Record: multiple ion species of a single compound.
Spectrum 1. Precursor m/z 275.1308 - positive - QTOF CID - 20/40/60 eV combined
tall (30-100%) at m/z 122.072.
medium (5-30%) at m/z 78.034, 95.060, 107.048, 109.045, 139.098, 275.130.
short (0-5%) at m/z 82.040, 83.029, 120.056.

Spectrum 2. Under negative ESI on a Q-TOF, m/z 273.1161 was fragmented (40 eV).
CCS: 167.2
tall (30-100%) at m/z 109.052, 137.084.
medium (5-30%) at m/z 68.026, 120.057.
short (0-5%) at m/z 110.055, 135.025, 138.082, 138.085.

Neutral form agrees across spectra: 274.1235 from 275.1308 as [M+H]+; 274.1234 from 273.1161 as [M-H]-.
FORMULA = C14H15FN4O
FRAGMENTS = from the [M+H]+ precursor, 139.098 C6H11N4+; 122.072 C6H8N3+; 109.045 C7H6F+; 82.040 C3H4N3+; 78.034 C5H4N+
SMILES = O=C(Cc1ccc(F)cc1)NC1(c2nnc[nH]2)CCC1
